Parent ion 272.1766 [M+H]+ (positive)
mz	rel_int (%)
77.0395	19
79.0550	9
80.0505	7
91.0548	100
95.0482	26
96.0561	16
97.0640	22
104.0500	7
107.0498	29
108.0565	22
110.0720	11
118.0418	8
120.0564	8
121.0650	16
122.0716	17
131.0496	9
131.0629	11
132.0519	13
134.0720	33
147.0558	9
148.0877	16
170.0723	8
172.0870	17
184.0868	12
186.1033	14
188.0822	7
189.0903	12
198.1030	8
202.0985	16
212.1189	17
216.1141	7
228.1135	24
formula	C16H21N3O
diagnostic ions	91.0548 = benzyl/tropylium; 77.0395 = phenyl
groups	methoxy, benzene ring
name	3-[(2-methoxyphenyl)methyl]-5H,6H,7H,8H,9H,10H-[1,2,4]triazolo[4,3-a]azocine
smiles	COc1ccccc1Cc1nnc2n1CCCCCC2
instrument	Bruker timsTOF Pro 2
collision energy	60 eV
ccs	161.9
